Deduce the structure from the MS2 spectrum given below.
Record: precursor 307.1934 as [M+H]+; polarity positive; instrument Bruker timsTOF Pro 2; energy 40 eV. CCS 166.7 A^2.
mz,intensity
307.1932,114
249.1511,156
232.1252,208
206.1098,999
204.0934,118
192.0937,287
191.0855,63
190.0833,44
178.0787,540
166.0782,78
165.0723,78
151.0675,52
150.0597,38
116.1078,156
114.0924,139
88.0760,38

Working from [M+H]+: M = 307.1934 - 1.0073 = 306.1861 Da.
Formula: C16H23FN4O, +1.7 ppm, RDBE 7 (one of 16 candidates at 10 ppm).
Diagnostic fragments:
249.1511 C13H18FN4+, loss of C3H6O
232.1252 C13H15FN3+, loss of C3H9NO
206.1098 C11H13FN3+, loss of C5H11NO
204.0934 C11H11FN3+, loss of C5H13NO
192.0937 C10H11FN3+, loss of C6H13NO
178.0787 C9H9FN3+, loss of C7H15NO
166.0782 C8H9FN3+, loss of C8H15NO
116.1078 C6H14NO+, loss of C10H10FN3
114.0924 C6H12NO+, loss of C10H12FN3
These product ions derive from CC(CO)N1CCCN(c2nc3c(F)cccc3n2C)CC1, molecular formula C16H23FN4O.
